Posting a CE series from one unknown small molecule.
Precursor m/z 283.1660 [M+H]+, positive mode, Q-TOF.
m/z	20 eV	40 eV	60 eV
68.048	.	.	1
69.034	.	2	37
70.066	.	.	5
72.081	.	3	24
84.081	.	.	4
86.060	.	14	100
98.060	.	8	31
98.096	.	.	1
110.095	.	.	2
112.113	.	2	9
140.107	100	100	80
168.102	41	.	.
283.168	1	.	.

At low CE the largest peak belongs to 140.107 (C8H14NO+); by high CE, 86.060 (C4H8NO+) is largest.
{"fragments": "168.102 C9H14NO2+, 140.107 C8H14NO+, 98.060 C5H8NO+, 86.060 C4H8NO+, 72.081 C4H10N+, 69.034 C4H5O+", "formula": "C14H22N2O4", "smiles": "N1(C(C(=O)N2CCC(C(=O)O)C2)C(C)C)CCCC1=O"}
